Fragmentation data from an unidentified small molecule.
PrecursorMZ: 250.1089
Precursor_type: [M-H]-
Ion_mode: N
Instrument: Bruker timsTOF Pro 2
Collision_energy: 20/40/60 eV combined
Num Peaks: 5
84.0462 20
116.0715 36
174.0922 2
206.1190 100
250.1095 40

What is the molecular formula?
C13H17NO4
Which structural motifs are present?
carboxylic acid; amide; methoxy; benzene ring
SMILES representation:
COC(C)(C)C(=O)NCc1cccc(C(=O)O)c1
